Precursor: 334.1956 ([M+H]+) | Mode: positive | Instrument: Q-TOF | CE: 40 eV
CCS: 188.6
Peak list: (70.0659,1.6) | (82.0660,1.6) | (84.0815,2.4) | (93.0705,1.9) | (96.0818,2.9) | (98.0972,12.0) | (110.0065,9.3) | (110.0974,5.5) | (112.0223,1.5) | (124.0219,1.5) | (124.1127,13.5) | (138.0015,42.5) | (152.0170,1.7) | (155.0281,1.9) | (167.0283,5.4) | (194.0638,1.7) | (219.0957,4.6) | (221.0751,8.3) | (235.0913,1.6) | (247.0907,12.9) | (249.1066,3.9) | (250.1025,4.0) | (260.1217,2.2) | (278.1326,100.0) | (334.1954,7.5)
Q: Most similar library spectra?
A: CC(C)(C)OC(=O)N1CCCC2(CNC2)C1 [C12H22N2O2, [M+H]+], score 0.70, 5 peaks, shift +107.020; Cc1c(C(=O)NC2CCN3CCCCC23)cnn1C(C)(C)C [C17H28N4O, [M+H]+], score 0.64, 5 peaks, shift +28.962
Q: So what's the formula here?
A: C18H27N3OS
Q: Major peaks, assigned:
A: 278.1326 C14H20N3OS+, 247.0907 C13H15N2OS+, 138.0015 C6H4NOS+, 124.1127 C8H14N+, 98.0972 C6H12N+
Q: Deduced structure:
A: CN1C2CCC1CN(C(=O)c1ccnc(SC(C)(C)C)c1)CC2
